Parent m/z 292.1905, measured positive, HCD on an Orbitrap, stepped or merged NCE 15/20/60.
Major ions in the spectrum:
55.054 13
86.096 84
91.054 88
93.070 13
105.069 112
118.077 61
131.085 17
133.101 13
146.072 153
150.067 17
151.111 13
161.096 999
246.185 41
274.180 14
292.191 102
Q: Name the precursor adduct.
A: [M+H]+
Q: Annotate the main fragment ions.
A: 161.096 C11H13O+; 146.072 C10H10O+; 86.096 C5H12N+
Q: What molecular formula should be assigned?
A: C17H25NO3
Q: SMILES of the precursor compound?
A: CC(C)CC(NC(=O)c1ccc(C(C)(C)C)cc1)C(=O)O
